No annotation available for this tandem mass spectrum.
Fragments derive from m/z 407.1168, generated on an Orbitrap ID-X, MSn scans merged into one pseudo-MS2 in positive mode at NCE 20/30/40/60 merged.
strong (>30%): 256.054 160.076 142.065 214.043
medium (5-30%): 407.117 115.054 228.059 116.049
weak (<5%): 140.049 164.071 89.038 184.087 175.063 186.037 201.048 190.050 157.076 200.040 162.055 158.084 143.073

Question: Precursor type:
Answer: [M+H]+
Question: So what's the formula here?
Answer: C21H18N4O3S
Question: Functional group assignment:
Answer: amide, thioether, benzene ring, pyridine
Question: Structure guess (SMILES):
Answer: Cc1cc2nnc(SCC(=O)Nc3ccc4c(c3)OCCO4)n2c2ccccc12
